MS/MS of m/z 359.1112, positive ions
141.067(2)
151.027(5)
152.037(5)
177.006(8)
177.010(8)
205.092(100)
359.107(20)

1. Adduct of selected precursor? [M+Na]+
2. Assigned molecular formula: C13H19F3N4OS
3. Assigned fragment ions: 205.092 C7H13F3N2Na+
4. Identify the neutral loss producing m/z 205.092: C6H6N2OS
5. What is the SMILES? CCc1cnc(NC(=O)NCC2CCN(CC(F)(F)F)C2)s1
6. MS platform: Bruker timsTOF Pro 2
7. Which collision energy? 20 eV
8. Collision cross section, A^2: 181.2
